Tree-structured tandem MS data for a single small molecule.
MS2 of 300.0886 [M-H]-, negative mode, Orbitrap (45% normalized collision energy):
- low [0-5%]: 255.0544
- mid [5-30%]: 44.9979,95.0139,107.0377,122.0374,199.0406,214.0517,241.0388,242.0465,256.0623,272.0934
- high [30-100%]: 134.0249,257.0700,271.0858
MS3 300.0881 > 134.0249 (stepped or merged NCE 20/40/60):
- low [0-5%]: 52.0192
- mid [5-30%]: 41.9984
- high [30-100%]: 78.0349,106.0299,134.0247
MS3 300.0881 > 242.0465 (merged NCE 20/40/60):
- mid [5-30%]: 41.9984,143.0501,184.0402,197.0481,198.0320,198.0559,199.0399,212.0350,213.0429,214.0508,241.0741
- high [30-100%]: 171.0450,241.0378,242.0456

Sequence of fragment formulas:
C16H14NO5- -(C9H10O3)-> C7H4NO2-
C16H14NO5- -(C3H6O)-> C13H8NO4-
- Anyone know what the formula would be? C16H15NO5
- Structure, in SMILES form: COc1cc(OC)cc(C(=O)Nc2ccc3c(c2)OCO3)c1
